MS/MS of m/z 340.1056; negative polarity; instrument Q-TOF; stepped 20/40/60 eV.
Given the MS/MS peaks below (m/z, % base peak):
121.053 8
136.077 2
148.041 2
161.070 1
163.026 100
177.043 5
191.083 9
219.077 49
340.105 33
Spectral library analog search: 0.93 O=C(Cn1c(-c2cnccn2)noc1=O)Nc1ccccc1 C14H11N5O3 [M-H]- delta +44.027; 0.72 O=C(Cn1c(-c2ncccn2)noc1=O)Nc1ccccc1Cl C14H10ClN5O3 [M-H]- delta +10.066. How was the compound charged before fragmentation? [M-H]-. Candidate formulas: C16H15N5O4 (+1.4 ppm), C10H17F2N5O6 (-5.3 ppm), C14H14F3N5O2 (+8.6 ppm), C11H13F2N9O2 (-9.2 ppm), C13H25ClFN3S2 (-9.9 ppm); 63 CHNOPSFCl formulas within 10 ppm. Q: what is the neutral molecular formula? C16H15N5O4. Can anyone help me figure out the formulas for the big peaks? 177.043 C7H5N4O2-; 163.026 C6H3N4O2-; 121.053 C5H5N4-. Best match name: N-(2-methoxy-5-methylphenyl)-2-[5-oxo-3-(pyrazin-2-yl)-4,5-dihydro-1,2,4-oxadiazol-4-yl]acetamide. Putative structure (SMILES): COc1ccc(C)cc1NC(=O)Cn1c(-c2cnccn2)noc1=O.
